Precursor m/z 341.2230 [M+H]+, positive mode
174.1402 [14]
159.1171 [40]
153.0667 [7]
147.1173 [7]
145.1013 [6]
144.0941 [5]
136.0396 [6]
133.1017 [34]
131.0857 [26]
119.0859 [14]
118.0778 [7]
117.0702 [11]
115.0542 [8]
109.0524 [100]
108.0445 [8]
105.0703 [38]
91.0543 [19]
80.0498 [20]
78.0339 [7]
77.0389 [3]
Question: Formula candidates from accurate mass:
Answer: C15H34Cl2N4 (-1.0 ppm), C13H30ClFN6O (+1.1 ppm), C21H28N2O2 (+1.9 ppm), C10H28N8O5 (-7.5 ppm), C18H29F5 (-9.5 ppm); 30 CHNOPSFCl formulas within 10 ppm
Question: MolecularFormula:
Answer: C21H28N2O2
Question: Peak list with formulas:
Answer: 159.1171 C12H15+, 109.0524 C6H7NO+, 105.0703 C8H9+
Question: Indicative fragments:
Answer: 91.0543 = benzyl/tropylium
Question: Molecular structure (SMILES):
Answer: C(CNC(=O)c1ccn(C)c(=O)c1)c1c(C)cc(C(C)(C)C)cc1C
Question: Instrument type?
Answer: Bruker timsTOF Pro 2
Question: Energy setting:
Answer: 60 eV
Question: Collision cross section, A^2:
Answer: 184.9
